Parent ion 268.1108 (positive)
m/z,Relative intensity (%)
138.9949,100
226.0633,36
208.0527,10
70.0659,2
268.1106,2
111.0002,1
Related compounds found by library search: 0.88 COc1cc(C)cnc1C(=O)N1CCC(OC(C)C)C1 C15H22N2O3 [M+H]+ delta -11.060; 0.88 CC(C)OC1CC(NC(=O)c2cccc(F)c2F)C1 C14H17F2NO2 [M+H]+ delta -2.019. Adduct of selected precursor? [M+H]+. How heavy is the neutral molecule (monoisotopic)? 267.1026. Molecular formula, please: C14H18ClNO2. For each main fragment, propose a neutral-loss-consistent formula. 226.0633 C11H13ClNO2+, 208.0527 C11H11ClNO+, 138.9949 C7H4ClO+. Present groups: amide; benzene ring; aryl chloride. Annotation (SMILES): CC(C)OC1CC(NC(=O)c2ccccc2Cl)C1. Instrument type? Bruker timsTOF Pro 2. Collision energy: 20 eV.
